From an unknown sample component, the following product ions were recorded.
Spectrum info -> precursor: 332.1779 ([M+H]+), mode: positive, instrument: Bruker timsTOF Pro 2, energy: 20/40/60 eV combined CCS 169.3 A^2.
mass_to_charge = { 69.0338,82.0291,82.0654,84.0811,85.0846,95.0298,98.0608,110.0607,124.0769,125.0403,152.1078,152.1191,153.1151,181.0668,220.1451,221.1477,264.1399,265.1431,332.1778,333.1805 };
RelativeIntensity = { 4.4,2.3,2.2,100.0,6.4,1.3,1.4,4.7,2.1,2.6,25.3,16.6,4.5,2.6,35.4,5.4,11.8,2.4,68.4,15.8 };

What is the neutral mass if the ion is [M+H]+? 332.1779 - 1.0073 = 331.1706 Da.
Exam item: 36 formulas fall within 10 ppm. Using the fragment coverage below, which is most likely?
C11H22FN9S +1.0 ppm, 90%
C18H22FN3O2 +3.1 ppm, 89%
C11H19F2N9O +7.7 ppm, 91%
C13H25N5O3S +8.5 ppm, 90%
Product-ion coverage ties C18H22FN3O2 with C11H19F2N9O; formula assigned as C18H22FN3O2 (+3.1 ppm, RDBE 9).
Consistent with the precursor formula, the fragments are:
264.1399 C15H19FNO2+, loss of C3H4N2
84.0811 C5H10N+, loss of C13H13FN2O2; tetrahydropyridinium (piperidine type)
69.0338 C4H5O+, loss of C14H18FN3O
Which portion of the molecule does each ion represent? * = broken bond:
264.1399 *C1CCCN(C(=O)CCCOc2cccc(F)c2)C1
84.0811 *C1CCCN(*)C1
69.0338 *CCCC(*)=O
The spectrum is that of 4-(3-fluorophenoxy)-1-[3-(1H-pyrazol-1-yl)piperidin-1-yl]butan-1-one, C18H22FN3O2, SMILES O=C(CCCOc1cccc(F)c1)N1CCCC(n2cccn2)C1.
